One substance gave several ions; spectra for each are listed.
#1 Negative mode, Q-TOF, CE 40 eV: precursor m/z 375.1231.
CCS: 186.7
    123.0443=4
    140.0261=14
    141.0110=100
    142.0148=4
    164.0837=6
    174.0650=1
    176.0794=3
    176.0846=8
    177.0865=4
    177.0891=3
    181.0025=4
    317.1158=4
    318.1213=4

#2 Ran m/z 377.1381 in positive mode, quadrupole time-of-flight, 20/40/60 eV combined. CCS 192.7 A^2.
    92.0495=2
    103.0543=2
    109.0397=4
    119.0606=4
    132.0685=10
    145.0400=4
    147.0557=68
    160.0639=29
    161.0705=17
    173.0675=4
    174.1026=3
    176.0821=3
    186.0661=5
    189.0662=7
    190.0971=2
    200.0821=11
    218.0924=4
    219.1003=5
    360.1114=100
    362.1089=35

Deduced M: 376.1304 from 375.1231 as [M-H]-, 376.1308 from 377.1381 as [M+H]+.
{"formula": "C18H21ClN4O3", "fragments": "from the [M+H]+ precursor, 360.1114 C18H19ClN3O3+; 200.0821 C11H10N3O+; 161.0705 C9H9N2O+; 147.0557 C8H7N2O+; 132.0685 C8H8N2+", "smiles": "Cc1cc(Cl)ccc1OCC(=O)NCC1CCn2ncc(C(N)=O)c2C1", "name": "5-{[2-(4-chloro-2-methylphenoxy)acetamido]methyl}-4H,5H,6H,7H-pyrazolo[1,5-a]pyridine-3-carboxamide"}
